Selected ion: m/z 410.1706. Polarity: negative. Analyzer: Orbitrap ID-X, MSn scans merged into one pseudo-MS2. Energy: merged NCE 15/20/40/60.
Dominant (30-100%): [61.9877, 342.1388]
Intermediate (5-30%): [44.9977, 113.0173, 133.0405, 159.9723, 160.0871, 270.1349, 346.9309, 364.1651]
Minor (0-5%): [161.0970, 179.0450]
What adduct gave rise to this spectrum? [M+HCOO]-. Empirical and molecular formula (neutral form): C21H23N3O3. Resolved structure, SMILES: O=C(NCCn1cc(-c2ccoc2)cn1)C1(c2ccccc2)CCOCC1.
